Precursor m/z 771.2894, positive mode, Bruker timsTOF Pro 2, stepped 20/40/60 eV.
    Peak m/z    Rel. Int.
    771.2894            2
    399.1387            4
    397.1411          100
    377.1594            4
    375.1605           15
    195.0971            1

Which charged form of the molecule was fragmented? [2M+Na]+. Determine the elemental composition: C19H23ClN4O2.
